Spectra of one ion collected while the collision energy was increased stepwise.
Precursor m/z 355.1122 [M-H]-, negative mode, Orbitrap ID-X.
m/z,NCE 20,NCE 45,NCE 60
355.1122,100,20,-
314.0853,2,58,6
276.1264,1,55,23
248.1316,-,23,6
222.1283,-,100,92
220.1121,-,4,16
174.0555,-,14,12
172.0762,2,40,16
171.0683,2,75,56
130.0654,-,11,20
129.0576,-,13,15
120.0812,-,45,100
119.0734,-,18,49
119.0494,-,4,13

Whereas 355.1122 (C19H19N2O3S-) is the most intense fragment under gentle conditions, 120.0812 (C8H10N-) prevails under harsh ones.
Formula: C19H20N2O3S
Smiles: Cc1cc(C)cc(NS(=O)(=O)c2ccc(-c3c(C)noc3C)cc2)c1
Name: 4-(3,5-DIMETHYL-1,2-OXAZOL-4-YL)-N-(3,5-DIMETHYLPHENYL)BENZENE-1-SULFONAMIDE
